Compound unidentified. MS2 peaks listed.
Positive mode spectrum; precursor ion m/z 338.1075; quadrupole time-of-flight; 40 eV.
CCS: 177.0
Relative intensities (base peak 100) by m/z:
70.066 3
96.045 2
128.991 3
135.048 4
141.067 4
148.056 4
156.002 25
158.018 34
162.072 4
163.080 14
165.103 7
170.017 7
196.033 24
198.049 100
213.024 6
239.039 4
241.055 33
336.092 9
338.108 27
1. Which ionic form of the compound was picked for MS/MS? [M+H]+
2. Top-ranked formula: C16H17ClFN3O2
3. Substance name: (7aR)-2-[1-(3-chloro-4-fluorophenyl)pyrrolidin-3-yl]-hexahydro-1H-pyrrolo[1,2-c]imidazole-1,3-dione
4. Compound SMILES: O=C1C2CCCN2C(=O)N1C1CCN(c2ccc(F)c(Cl)c2)C1
